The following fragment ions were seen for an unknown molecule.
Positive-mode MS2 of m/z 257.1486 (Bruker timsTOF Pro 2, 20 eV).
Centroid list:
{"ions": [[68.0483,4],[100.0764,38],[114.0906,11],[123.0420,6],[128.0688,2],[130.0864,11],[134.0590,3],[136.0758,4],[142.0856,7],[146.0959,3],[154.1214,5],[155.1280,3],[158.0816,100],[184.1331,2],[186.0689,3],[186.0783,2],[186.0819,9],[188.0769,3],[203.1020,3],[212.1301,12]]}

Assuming [M+H]+, what neutral mass results? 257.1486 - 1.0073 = 256.1413 Da.
Entry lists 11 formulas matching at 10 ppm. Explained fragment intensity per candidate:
C10H22F2N2OS -3.0 ppm, 66%
C12H20N2O4 -3.8 ppm, 83%
C8H16N8O2 +6.6 ppm, 43%
C13H16N6 -9.1 ppm, 61%
The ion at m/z 130.0864 discriminates the candidates: C12H20N2O4 gives C6H12NO2+, while C10H22F2N2OS offers no subformula.
Top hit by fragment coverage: C12H20N2O4 [-3.8 ppm, RDBE 4]
Product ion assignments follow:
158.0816 C7H12NO3+, loss of C5H9NO
142.0856 C7H12NO2+, loss of C5H9NO2
130.0864 C6H12NO2+, loss of C6H9NO2
114.0906 C6H12NO+, loss of C6H9NO3
100.0764 C5H10NO+, loss of C7H11NO3
With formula C12H20N2O4, the structure that explains the spectrum is C1(OC)CC(C(N)=O)N(C(=O)COCC2CC2)C1.
Isomeric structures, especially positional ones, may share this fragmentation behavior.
